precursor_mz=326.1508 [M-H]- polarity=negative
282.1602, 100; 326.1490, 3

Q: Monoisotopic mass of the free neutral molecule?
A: 327.1583
Q: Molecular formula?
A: C18H21N3O3
Q: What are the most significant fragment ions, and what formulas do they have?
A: 282.1602 C17H20N3O-
Q: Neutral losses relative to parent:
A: CO2 (carbon dioxide) to 282.1602
Q: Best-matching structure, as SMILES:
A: CC(C(=O)O)c1cccc(NC(=O)c2ccnn2C2CCCC2)c1
Q: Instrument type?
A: Bruker timsTOF Pro 2
Q: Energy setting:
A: 20 eV
Q: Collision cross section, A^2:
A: 205.8
